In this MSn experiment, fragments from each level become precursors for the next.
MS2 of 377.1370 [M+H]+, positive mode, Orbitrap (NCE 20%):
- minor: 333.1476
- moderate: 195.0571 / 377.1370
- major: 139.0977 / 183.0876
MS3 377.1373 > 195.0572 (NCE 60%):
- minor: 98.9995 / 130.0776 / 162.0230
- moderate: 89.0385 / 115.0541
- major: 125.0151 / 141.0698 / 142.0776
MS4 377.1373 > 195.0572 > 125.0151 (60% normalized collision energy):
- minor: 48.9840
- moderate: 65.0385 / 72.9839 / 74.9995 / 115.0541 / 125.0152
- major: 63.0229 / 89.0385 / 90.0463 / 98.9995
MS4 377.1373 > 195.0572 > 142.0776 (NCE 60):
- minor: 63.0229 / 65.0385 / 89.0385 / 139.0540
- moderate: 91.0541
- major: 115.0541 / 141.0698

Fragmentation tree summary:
C18H22ClN4O3+ -(C7H10N4O2)-> C11H12ClO+ -(C4H6O)-> C7H6Cl+
C18H22ClN4O3+ -(C7H10N4O2)-> C11H12ClO+ -(ClH2O)-> C11H10+
Elemental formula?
C18H21ClN4O3
Predicted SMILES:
Cc1nnc2n1CC(C(=O)O)N(C(=O)CC(C)Cc1ccc(Cl)cc1)C2
